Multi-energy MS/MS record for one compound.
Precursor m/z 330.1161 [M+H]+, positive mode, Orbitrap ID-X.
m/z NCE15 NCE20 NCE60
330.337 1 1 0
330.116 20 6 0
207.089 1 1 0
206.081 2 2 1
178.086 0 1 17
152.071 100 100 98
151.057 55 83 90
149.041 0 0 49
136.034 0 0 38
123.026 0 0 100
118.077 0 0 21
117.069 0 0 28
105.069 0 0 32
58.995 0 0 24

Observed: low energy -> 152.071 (C8H10NO2+) base peak; high energy -> 123.026 (C7H7S+) base peak.
1. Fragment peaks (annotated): 178.086 C10H12NO2+, 152.071 C8H10NO2+, 151.057 C9H11S+, 149.041 C9H9S+, 136.034 C8H8S+, 123.026 C7H7S+, 58.995 C2H3S+
2. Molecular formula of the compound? C18H19NO3S
3. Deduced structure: Cc1ccc(SC(C)C(=O)Nc2ccc3c(c2)OCCO3)cc1
